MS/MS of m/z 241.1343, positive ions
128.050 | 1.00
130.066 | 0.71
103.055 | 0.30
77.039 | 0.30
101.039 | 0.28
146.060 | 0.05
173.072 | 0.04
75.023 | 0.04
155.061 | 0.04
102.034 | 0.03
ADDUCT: [M+H]+
FORMULA: C15H16N2O
RDBE: 9
SMILES: O=C(NC1CCCC1)c1cnc2ccccc2c1
INSTRUMENT: Bruker timsTOF Pro 2
COLLISION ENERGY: 60 eV
CCS: 162.1
